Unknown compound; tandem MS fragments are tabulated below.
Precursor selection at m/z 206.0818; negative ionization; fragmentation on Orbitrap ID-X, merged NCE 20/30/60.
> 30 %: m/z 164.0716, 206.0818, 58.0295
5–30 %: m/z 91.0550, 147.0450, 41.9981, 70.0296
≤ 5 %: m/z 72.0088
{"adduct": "[M-H]-", "diagnostic_ions": "41.9981 = cyanate", "formula": "C11H13NO3", "np_class": "Amino acids and Peptides; Small peptides; Dipeptides", "smiles": "CC(=O)NC(Cc1ccccc1)C(=O)O", "name": "N-Acetyl-L-phenylalanine", "reported_from": "Caenorhabditis elegans"}
